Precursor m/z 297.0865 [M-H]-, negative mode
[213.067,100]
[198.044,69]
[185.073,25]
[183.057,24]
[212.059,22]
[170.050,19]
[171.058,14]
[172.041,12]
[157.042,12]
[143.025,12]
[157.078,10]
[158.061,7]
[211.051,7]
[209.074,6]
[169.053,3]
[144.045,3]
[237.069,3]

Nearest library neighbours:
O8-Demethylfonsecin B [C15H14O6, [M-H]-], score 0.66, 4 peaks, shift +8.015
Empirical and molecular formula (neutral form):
C14H13F3N2O2
Key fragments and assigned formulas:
213.067 C12H9N2O2-, 198.044 C11H6N2O2-, 183.057 C11H7N2O-
Total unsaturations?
8
Report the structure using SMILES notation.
Cc1coc(-c2cc(NC(=O)CC(F)(F)F)ccc2C)n1
Instrument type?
Bruker timsTOF Pro 2
CE:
40 eV
CCS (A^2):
169.6
